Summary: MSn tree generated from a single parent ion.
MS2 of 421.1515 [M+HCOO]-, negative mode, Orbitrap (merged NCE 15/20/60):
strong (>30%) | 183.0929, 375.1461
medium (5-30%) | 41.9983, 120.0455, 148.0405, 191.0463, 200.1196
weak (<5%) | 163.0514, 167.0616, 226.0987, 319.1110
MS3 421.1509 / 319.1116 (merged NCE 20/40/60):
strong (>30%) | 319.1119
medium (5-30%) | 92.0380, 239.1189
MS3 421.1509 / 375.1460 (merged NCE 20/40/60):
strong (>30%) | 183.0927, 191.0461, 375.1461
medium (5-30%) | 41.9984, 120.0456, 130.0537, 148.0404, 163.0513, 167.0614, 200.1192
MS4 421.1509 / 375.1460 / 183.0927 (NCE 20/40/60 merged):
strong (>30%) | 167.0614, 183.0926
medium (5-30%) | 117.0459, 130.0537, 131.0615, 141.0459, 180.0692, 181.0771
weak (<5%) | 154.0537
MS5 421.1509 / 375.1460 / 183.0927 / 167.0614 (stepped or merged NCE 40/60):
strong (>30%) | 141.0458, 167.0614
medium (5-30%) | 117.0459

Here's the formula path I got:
C22H21N4O5-, minus CH2O2 gives C21H19N4O3-, minus C9H8N2O3 gives C12H11N2-, minus CH4 gives C11H7N2-
{"formula": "C21H20N4O3", "smiles": "O=C1COc2ccc(C(=O)N3CCCCC3c3nc4ccccc4[nH]3)cc2N1"}
